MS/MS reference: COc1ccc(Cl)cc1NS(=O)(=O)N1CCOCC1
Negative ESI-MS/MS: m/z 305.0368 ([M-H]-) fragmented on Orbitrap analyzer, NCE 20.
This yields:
94.9802 , 85;
96.9595 , 26 (HO4S-);
140.9982 , 75;
207.0232 , 22 (C9H7N2O2S-);
290.0130 , 44 (C10H11ClN2O4S-);
305.0367 , 999 (C11H14ClN2O4S-)
